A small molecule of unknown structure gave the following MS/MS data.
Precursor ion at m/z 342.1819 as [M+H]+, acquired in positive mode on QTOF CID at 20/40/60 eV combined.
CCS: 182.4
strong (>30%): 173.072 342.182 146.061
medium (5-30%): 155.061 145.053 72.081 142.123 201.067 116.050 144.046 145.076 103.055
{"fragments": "173.072 C10H9N2O+; 155.061 C10H7N2+; 72.081 C4H10N+", "formula": "C19H23N3O3", "groups": "amide, benzene ring", "smiles": "C1CC1N(CC1CCOC1)C(=O)Cc1nn(C)c(=O)c2ccccc12"}
